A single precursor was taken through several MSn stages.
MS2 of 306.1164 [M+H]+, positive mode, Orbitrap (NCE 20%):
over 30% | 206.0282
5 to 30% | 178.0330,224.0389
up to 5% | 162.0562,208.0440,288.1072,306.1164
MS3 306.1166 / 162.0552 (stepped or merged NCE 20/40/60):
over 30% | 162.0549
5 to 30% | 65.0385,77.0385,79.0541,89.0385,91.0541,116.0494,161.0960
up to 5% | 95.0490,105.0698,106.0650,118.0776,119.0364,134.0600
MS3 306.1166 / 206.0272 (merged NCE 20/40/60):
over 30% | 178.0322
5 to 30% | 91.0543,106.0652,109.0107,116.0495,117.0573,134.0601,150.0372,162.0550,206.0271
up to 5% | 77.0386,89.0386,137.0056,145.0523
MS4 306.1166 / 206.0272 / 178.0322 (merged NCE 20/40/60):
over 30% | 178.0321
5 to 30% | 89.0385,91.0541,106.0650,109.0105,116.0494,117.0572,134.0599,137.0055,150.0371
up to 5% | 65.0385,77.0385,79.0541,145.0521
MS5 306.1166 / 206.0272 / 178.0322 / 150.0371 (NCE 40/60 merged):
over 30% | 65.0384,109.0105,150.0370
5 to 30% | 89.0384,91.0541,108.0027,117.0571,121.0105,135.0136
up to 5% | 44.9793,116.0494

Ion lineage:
C16H20NO3S+, minus C7H12OS gives C9H8NO2+
C16H20NO3S+, minus C6H12O gives C10H8NO2S+, minus CO gives C9H8NOS+, minus CO gives C8H8NS+
Empirical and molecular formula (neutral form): C16H19NO3S. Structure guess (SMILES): Cn1c(=O)c([S+]([O-])C2CCCCC2)c(O)c2ccccc21.
